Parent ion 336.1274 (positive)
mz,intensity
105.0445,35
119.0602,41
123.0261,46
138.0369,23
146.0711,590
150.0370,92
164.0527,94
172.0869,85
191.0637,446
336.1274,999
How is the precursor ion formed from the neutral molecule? [M+H]+
Possible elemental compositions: C18H17N5S (-1.0 ppm), C11H20F3NO7 (+2.8 ppm), C9H17F4N5O4 (-4.6 ppm), C10H16ClF2N9 (+4.8 ppm); 27 CHNOPSFCl formulas within 5 ppm
What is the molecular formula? C18H17N5S
What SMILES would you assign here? Cc1cccc2sc(N3CCN(c4ncccc4C#N)CC3)nc12
MS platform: Orbitrap ID-X
Energy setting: stepped or merged NCE 20/45/60
